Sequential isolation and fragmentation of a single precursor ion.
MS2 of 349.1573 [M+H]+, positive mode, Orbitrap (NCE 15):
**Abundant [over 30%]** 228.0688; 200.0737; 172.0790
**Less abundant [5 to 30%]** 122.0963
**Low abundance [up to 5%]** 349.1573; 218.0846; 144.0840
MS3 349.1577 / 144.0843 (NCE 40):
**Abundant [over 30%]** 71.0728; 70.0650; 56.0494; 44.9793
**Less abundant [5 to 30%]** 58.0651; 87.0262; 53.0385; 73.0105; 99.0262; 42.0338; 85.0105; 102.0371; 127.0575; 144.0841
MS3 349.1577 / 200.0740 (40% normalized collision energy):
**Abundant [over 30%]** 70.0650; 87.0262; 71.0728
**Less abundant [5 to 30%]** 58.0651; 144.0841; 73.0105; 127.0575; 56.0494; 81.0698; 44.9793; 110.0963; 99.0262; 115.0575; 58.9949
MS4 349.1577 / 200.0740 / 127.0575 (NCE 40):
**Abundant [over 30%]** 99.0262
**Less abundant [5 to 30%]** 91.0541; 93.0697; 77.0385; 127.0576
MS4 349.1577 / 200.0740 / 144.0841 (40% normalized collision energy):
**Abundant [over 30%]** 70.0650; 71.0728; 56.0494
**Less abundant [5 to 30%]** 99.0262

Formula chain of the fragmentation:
C18H25N2O3S+, minus C11H11NO3 gives C7H14NS+
C18H25N2O3S+, minus C9H11NO gives C9H14NO2S+, minus C2H3NO2 gives C7H11S+
C18H25N2O3S+, minus C9H11NO gives C9H14NO2S+, minus C2O2 gives C7H14NS+
{"formula": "C18H24N2O3S", "smiles": "CCC1SC(CC)C(=O)N(CC(=O)Nc2cccc(C)c2C)C1=O"}
